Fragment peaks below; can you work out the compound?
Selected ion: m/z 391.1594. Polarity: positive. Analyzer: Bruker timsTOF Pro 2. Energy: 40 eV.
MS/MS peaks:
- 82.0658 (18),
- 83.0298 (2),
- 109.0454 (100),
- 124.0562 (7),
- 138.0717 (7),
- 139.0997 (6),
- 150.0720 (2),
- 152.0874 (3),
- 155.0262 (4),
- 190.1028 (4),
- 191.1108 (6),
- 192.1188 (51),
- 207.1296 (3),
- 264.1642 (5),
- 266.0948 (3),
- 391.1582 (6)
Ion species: [M+H]+. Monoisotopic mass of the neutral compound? 390.1510. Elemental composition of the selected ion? C21H25ClFN2O2+. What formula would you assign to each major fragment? 192.1188 C12H15FN+, 109.0454 C7H6F+, 82.0658 C5H8N+. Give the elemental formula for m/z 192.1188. C12H15FN+. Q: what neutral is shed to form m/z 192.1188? C9H10ClNO2. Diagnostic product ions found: 109.0454 = fluorobenzyl. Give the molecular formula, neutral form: C21H24ClFN2O2. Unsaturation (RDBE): 10. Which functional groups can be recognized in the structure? amide, tertiary amine, benzene ring, piperidine, aryl fluoride, aryl chloride. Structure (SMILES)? CC(Oc1ccccc1Cl)C(=O)NC1CCN(Cc2ccccc2F)CC1.
